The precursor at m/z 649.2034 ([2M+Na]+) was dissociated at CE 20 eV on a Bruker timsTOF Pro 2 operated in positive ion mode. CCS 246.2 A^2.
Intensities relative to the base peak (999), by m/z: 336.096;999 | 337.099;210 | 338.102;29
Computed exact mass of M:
313.1063
What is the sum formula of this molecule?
C16H15N3O4
